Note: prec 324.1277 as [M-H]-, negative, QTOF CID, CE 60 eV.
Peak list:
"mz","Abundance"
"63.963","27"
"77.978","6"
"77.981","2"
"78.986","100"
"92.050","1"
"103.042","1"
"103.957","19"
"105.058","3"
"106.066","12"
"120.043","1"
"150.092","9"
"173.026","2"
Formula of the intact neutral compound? C16H23NO4S. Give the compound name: 2-(cyclopentanesulfonyl)-N-[3-(ethoxymethyl)phenyl]acetamide. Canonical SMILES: S(=O)(=O)(CC(=O)Nc1cccc(COCC)c1)C1CCCC1.
